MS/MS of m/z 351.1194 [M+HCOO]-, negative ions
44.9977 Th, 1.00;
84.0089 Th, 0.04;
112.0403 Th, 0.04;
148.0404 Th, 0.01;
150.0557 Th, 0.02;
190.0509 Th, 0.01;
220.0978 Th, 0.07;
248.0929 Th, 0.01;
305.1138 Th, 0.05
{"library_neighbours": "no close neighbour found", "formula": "C15H18N2O5", "fragments": "305.1138 C15H17N2O5-; 220.0978 C12H14NO3-; 112.0403 C5H6NO2-; 44.9977 CHO2-", "smiles": "COc1ccc(CNC(=O)N2CC3CC2C(=O)O3)cc1OC", "instrument": "Orbitrap ID-X, MSn scans merged into one pseudo-MS2", "collision_energy": "merged NCE 15/20/40/60"}
